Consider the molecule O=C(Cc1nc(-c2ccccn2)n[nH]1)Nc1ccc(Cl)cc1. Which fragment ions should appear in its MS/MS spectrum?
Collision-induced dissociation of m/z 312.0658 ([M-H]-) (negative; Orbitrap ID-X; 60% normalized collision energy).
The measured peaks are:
strong (>30%): 130.054 159.068 [C8H7N4-]
medium (5-30%): 131.062
weak (<5%): 162.044 185.047 [C9H5N4O-]
